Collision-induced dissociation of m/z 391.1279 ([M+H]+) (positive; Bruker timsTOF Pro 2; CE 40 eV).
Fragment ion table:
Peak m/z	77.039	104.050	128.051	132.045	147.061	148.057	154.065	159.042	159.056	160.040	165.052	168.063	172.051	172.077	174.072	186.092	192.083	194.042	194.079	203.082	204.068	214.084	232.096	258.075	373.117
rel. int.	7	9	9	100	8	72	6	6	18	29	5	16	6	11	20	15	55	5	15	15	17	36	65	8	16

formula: C20H17F3N2O3
smiles: O=C(Cc1noc2ccccc12)N1CCOC(c2ccccc2C(F)(F)F)C1
